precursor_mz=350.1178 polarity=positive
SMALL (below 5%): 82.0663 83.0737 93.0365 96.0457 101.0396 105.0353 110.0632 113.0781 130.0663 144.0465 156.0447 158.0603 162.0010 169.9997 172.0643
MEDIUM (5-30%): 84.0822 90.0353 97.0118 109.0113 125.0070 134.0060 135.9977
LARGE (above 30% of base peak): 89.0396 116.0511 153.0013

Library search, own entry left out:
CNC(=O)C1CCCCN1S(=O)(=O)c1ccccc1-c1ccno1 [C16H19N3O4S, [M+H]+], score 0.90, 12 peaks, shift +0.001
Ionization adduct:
[M+H]+
Q: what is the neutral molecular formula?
C16H19N3O4S
Interpreted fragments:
162.0010 C8H4NOS+, 153.0013 C7H5O2S+, 134.0060 C7H4NS+, 125.0070 C6H5OS+, 116.0511 C8H6N+, 97.0118 C5H5S+, 90.0353 C6H4N+, 84.0822 C5H10N+
Elucidated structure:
CNC(=O)C1CCCN(S(=O)(=O)c2ccccc2-c2ccno2)C1
Name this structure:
N-methyl-1-[2-(1,2-oxazol-5-yl)benzenesulfonyl]piperidine-3-carboxamide
Instrument:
Bruker timsTOF Pro 2
Energy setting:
60 eV
Collision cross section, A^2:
171.8
